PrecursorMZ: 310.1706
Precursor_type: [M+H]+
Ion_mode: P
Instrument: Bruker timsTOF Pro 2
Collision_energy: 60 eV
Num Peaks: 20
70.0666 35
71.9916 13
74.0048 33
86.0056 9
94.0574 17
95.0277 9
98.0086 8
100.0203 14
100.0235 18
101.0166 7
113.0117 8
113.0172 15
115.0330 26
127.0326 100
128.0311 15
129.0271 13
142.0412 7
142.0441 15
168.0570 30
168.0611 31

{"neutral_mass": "309.1623", "precursor_ion": "C14H24N5OS+", "fragments": "168.0611 C7H10N3S+, 142.0441 C5H8N3S+, 127.0326 C5H7N2S+, 113.0172 C4H5N2S+, 70.0666 C4H8N+", "formula": "C14H23N5OS", "rdbe": "6", "groups": "amide, tertiary amine, aniline nitrogen", "smiles": "Cc1nsc(N2CCCN(CC(=O)NCC3CC3)CC2)n1", "name": "N-(cyclopropylmethyl)-2-[4-(3-methyl-1,2,4-thiadiazol-5-yl)-1,4-diazepan-1-yl]acetamide"}
